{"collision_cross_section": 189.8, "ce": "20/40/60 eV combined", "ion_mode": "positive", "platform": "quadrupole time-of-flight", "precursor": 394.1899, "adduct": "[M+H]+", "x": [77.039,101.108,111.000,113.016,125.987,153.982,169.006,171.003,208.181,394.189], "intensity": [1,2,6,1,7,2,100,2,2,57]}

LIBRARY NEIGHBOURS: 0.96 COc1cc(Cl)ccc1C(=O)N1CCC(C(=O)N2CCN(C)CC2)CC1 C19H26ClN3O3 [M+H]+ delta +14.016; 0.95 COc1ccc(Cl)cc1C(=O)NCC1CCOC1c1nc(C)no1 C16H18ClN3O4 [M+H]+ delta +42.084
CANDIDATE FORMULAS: C20H28ClN3O3 (+1.8 ppm), C18H33ClNO4P (-2.4 ppm), C10H28FN7O6S (+5.2 ppm); 83 CHNOPSFCl formulas within 10 ppm
FORMULA: C20H28ClN3O3
FRAGMENTS: 169.006 C8H6ClO2+; 111.000 C6H4Cl+
SMILES: c1(OC)cc(Cl)ccc1C(=O)N1CCC(CC(=O)N2CCN(C)CC2)CC1
